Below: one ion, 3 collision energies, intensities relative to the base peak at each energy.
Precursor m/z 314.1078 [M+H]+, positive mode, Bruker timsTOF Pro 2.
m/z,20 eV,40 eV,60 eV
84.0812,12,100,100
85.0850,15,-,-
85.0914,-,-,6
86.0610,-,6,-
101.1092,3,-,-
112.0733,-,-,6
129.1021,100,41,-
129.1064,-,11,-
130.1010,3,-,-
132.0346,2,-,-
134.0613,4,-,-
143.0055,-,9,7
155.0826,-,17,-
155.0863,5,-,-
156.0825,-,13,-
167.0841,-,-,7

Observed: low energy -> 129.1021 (C6H13N2O+) base peak; high energy -> 84.0812 (C5H10N+) base peak.
Peak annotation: 155.0826 C7H11N2O2+; 129.1021 C6H13N2O+; 84.0812 C5H10N+
Formula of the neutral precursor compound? C14H17ClFN3O2
Name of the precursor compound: 3-[(3-chloro-4-fluorophenyl)methyl]-1-(2-oxoazepan-3-yl)urea
Tentative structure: O=C(NCc1ccc(F)c(Cl)c1)NC1CCCCNC1=O
